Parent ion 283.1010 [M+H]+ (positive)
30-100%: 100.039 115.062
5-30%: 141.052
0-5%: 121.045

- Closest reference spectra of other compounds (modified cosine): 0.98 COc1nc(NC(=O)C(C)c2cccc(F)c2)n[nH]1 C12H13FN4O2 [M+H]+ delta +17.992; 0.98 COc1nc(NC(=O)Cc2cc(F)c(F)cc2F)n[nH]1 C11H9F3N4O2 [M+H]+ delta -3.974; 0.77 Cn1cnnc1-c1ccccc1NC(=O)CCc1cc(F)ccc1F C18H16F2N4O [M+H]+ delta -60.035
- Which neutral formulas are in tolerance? C14H16ClFN2O (+0.7 ppm), C9H13F3N4O3 (-0.9 ppm), C12H12F2N4O2 (+3.2 ppm), C14H18O4S (+4.1 ppm); 32 CHNOPSFCl formulas within 10 ppm
- So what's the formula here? C12H12F2N4O2
- SMILES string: COc1nc(NC(=O)C(C)c2c(F)cccc2F)n[nH]1
- Instrument: Bruker timsTOF Pro 2
- Collision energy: stepped 20/40/60 eV
- CCS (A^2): 155.4
